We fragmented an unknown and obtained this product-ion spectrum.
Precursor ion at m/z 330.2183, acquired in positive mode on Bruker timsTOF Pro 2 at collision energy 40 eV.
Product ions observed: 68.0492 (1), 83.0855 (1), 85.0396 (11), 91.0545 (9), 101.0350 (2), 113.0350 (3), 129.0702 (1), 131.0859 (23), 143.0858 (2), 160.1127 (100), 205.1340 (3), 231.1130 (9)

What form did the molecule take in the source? [M+H]+. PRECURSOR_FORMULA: C19H28N3O2+. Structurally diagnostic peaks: 91.0545 = benzyl/tropylium. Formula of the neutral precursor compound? C19H27N3O2. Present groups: amide, tertiary amine, urea, benzene ring, pyrrolidine. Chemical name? 1-cyclohexyl-3-[2-(3-phenylpyrrolidin-1-yl)acetyl]urea. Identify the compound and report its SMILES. O=C(CN1CCC(c2ccccc2)C1)NC(=O)NC1CCCCC1.
